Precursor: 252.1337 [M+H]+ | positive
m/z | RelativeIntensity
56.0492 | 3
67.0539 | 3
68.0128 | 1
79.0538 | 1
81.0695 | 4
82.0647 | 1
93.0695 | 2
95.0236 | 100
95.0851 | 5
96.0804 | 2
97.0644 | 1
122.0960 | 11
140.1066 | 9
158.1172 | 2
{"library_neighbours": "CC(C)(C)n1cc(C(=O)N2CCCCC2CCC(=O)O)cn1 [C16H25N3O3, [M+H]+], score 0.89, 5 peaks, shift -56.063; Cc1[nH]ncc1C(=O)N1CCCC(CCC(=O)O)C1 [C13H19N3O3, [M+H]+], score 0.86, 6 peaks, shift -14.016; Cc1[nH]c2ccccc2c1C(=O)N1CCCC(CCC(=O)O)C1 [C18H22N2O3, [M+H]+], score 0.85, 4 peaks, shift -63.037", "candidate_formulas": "C7H18ClN7O (+1.1 ppm), C10H19F2N3S (-1.4 ppm), C12H17N3O3 (-2.3 ppm), C12H20ClF2N (+4.7 ppm)", "formula": "C12H17N3O3", "rdbe": "6", "smiles": "O=C(O)CCC1CCN(C(=O)c2cn[nH]c2)CC1", "instrument": "Orbitrap ID-X", "collision_energy": "NCE 60%"}
